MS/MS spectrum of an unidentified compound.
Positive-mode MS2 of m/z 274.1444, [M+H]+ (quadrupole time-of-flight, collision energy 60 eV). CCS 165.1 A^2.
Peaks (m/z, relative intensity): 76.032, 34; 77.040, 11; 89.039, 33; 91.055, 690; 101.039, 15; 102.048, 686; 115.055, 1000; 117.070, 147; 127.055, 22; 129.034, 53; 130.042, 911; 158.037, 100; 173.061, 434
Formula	C16H19NO3
Smiles	CCc1ccc2occ(C(=O)N(C)C3(CO)CC3)c2c1
Name	5-ethyl-N-[1-(hydroxymethyl)cyclopropyl]-N-methyl-1-benzofuran-3-carboxamide
